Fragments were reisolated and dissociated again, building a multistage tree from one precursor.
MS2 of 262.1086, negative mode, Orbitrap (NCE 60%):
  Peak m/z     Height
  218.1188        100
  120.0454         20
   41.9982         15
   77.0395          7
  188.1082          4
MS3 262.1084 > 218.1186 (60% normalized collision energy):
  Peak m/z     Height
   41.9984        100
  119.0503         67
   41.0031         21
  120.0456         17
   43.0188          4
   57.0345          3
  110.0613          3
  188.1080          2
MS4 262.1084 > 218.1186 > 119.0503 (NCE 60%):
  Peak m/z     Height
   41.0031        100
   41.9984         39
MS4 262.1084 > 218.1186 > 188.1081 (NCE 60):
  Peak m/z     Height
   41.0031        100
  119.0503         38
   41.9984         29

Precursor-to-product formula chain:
C14H16NO4- -(CO2)-> C13H16NO2- -(CH2O)-> C12H14NO-
1. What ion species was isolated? [M-H]-
2. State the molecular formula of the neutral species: C14H17NO4
3. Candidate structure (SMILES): CC1(C)OCCC1NC(=O)c1ccc(C(=O)O)cc1
